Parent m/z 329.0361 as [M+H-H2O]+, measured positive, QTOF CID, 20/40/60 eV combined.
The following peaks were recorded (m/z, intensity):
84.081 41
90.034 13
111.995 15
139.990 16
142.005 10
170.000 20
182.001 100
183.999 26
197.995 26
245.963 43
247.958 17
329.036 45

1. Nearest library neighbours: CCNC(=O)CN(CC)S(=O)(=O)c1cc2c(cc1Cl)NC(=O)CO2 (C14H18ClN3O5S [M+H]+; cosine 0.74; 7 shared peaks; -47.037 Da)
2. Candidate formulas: C9H11ClF4N6S (+1.0 ppm), C13H15ClN2O5S (+1.1 ppm), C8H8F5N6O2P (+7.9 ppm), C9H16ClF4O5P (+9.8 ppm); 134 CHNOPSFCl formulas within 10 ppm
3. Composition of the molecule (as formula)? C13H15ClN2O5S
4. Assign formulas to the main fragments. 245.963 C8H5ClNO4S+; 182.001 C8H5ClNO2+; 170.000 C7H5ClNO2+; 139.990 C6H3ClNO+; 84.081 C5H10N+
5. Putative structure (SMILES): CC1(CO)CCN1S(=O)(=O)c1cc2c(cc1Cl)NC(=O)CO2
6. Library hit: 6-chloro-7-{[2-(hydroxymethyl)-2-methylazetidin-1-yl]sulfonyl}-3,4-dihydro-2H-1,4-benzoxazin-3-one
